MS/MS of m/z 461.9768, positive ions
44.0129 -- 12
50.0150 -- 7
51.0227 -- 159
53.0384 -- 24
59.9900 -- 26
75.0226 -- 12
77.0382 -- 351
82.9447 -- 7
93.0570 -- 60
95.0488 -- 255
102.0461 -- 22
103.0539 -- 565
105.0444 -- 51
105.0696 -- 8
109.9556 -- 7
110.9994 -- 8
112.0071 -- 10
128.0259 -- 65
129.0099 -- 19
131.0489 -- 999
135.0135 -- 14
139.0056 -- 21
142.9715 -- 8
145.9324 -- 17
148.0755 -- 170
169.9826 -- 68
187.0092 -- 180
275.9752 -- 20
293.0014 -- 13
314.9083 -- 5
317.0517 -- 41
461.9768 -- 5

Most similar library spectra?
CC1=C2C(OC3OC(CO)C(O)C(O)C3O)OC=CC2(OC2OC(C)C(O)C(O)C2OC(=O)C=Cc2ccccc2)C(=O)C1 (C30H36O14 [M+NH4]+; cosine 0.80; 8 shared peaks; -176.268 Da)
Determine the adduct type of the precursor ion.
[M+H]+
What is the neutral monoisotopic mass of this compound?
460.9690
Which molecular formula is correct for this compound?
C18H15Cl4N3OS
Which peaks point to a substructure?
77.0382 = phenyl
Class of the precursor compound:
Cinnamic acid amides
What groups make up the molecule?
amide; aniline nitrogen; benzene ring; aryl chloride
Annotated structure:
O=C(C=Cc1ccccc1)NC(NC(=S)Nc1ccc(Cl)cc1)C(Cl)(Cl)Cl
Instrument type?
Orbitrap ID-X, MSn scans merged into one pseudo-MS2
Collision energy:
NCE 15/20/40/60 merged
